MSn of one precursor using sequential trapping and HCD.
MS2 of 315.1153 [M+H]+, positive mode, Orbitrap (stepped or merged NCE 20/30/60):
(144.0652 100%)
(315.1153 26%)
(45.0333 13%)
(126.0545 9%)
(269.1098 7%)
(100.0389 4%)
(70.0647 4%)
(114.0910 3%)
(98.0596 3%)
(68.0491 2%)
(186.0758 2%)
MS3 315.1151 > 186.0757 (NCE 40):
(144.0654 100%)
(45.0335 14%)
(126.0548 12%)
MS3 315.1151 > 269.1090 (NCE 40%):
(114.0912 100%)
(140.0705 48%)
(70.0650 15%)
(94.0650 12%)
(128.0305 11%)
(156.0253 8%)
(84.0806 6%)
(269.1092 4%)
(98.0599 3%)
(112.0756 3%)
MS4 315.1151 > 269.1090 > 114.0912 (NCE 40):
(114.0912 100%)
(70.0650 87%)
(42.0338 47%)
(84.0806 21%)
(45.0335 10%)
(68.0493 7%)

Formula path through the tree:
C14H17F2N2O4+ -(C6H5F2N)-> C8H12NO4+
C14H17F2N2O4+ -(CH2O2)-> C13H15F2N2O2+ -(C7H3F2NO)-> C6H12NO+
- Formula: C14H16F2N2O4
- What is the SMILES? O=C(CC(C(=O)O)N1CCOCC1)Nc1ccc(F)cc1F
